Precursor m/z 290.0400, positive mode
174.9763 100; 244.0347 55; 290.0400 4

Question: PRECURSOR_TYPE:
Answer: [M+H]+
Question: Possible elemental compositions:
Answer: C9H11ClF3NO4 (-0.5 ppm), C12H10ClF2NO3 (+3.4 ppm), C11H10F2NO4P (+4.1 ppm), C16H7N3OS (+6.0 ppm), C8H14F2NO4PS (-7.6 ppm); 46 CHNOPSFCl formulas within 10 ppm
Question: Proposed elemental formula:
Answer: C12H10ClF2NO3
Question: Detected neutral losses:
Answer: CH2O2 (formic acid (or H2O + CO)) to 244.0347
Question: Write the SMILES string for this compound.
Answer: O=C(O)C1CCCN1C(=O)c1cc(F)c(F)cc1Cl
Question: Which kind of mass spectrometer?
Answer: Bruker timsTOF Pro 2
Question: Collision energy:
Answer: 20 eV
Question: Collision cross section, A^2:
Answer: 155.2
